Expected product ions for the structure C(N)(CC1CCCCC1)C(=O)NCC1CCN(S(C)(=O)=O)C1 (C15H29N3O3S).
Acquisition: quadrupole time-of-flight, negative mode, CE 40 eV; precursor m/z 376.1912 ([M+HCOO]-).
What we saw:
330.1860 53
252.2110 30
252.2071 100
177.0681 6
CCS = 190.6
